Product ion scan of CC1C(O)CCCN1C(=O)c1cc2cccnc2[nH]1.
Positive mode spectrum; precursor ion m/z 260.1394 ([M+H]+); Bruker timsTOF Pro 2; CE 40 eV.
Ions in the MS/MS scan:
mass & RA (%) & label \\
145.0405 & 100.0 & C8H5N2O+ \\
117.0458 & 44.6 & C7H5N2+ \\
98.0975 & 3.2 & C6H12N+ \\
90.0350 & 7.1 &  \\
Ion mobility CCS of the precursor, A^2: 163.2
